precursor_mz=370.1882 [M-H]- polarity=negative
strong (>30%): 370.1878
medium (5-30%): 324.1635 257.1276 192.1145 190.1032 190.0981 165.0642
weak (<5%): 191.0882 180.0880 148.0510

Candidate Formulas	C19H25N5O3 (-0.7 ppm), C14H25F4N5O2 (+2.8 ppm), C17H30N3O4P (-5.2 ppm), C10H30N9O2PS (-7.0 ppm); 50 CHNOPSFCl formulas within 10 ppm
Formula	C19H25N5O3
Precursor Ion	C19H24N5O3-
Fragments	324.1635 C18H20N4O2-
Smiles	COc1cccc(CCC(=O)N2CCC(C3CC3)C2c2n[nH]c(=O)n2C)n1
Instrument	Bruker timsTOF Pro 2
Collision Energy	20 eV
Ccs	192.6
